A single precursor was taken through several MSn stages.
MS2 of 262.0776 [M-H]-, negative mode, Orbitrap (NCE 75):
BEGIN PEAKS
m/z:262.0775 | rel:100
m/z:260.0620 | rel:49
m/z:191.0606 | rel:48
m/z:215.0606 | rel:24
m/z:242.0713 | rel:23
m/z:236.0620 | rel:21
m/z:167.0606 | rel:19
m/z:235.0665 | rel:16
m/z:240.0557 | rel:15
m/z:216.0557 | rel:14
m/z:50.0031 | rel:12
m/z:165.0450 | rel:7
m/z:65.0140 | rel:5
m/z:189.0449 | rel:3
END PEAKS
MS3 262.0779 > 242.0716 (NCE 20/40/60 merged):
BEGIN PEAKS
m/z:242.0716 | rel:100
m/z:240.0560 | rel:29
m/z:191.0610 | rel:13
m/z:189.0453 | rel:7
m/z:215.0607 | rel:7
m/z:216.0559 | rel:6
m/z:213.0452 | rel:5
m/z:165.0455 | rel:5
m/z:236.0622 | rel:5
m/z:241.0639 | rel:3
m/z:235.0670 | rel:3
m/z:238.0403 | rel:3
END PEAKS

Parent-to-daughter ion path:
C16H9FN3- -(FH)-> C16H8N3-
1. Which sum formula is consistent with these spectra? C16H10FN3
2. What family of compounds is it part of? Organoheterocyclic compounds > Indoles and derivatives > Pyridoindoles
3. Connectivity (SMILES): Fc1ccc(-c2ccc3c(c2)[nH]c2ccncc23)cn1
